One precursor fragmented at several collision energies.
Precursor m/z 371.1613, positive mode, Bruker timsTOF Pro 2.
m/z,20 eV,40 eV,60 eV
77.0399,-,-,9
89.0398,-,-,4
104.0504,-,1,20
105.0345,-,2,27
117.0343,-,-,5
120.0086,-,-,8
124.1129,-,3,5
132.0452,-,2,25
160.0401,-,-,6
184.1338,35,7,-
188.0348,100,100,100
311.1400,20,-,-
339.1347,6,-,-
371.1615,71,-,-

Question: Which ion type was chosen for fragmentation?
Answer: [M+H]+
Question: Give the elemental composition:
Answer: C20H22N2O5
Question: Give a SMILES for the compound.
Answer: COC(=O)C1CC2CCCCC2N1C(=O)c1ccc(-c2ccco2)[nH]c1=O
